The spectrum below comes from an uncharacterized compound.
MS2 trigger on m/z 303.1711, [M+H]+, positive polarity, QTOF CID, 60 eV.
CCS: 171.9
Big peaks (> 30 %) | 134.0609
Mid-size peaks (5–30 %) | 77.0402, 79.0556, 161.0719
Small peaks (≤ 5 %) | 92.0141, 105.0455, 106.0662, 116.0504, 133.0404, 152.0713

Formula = C17H22N2O3
Rdbe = 8
Groups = amide; pyridine
Smiles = O=C(c1cc2c(cn1)OCCC2)N1CCOCC2(CCC2)C1
